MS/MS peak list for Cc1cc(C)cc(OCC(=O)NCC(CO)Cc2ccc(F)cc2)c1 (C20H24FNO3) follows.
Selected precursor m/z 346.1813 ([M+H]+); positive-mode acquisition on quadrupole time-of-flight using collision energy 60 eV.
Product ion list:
77.039, 24 C6H5+
79.055, 27 C6H7+
83.030, 9
91.054, 13 C7H7+
103.055, 19 C8H7+
105.070, 68 C8H9+
107.086, 5 C8H11+
109.045, 100 C7H6F+
115.054, 4 C9H7+
128.062, 5 C10H8+
129.071, 6
133.045, 6 C9H6F+
134.053, 11 C9H7F+
135.081, 9 C9H11O+
147.061, 8 C10H8F+
149.076, 9 C10H10F+
